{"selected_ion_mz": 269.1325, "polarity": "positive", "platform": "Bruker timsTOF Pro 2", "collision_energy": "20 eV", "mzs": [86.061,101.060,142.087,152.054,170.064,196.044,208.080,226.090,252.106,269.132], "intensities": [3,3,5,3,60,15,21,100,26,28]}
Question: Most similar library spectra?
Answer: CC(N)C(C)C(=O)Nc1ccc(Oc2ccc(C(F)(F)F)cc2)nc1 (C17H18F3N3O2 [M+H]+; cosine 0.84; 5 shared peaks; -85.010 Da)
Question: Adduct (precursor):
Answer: [M+H]+
Question: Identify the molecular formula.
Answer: C13H20N2O2S
Question: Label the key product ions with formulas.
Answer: 252.106 C13H18NO2S+; 226.090 C11H16NO2S+; 170.064 C8H12NOS+
Question: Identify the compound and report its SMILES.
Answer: CC(N)C(C)C(=O)N1CCOC(c2cccs2)C1
Question: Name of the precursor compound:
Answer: 3-amino-2-methyl-1-[2-(thiophen-2-yl)morpholin-4-yl]butan-1-one
